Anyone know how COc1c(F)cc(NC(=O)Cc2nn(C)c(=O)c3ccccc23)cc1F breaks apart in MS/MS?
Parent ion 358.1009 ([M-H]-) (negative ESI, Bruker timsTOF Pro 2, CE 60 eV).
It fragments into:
94.9935 (61)
102.0336 (1000)
122.0040 (493)
131.0383 (51)
143.0177 (104)
143.0626 (33)
144.0426 (64)
158.0493 (353)
170.0055 (467)
173.0722 (106)
